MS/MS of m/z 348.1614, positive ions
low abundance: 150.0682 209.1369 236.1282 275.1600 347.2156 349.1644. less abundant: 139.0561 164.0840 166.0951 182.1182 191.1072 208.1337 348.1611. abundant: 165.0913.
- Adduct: [M+H]+
- Possible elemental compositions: C20H18FN5 (-1.4 ppm), C19H22FNO4 (+2.4 ppm), C12H25N7OS2 (-6.0 ppm), C14H20F3N5O2 (-8.0 ppm), C16H22N5O2P (+8.7 ppm); 52 CHNOPSFCl formulas within 10 ppm
- Which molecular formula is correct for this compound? C19H22FNO4
- Which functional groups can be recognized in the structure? amide, methoxy, benzene ring, aryl fluoride
- Resolved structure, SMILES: COc1ccc(CCNC(=O)C(C)Oc2ccc(F)cc2)cc1OC
- Title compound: N-[2-(3,4-dimethoxyphenyl)ethyl]-2-(4-fluorophenoxy)propanamide
- MS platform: Bruker timsTOF Pro 2
- Energy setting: 20 eV
- Collision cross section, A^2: 183.4
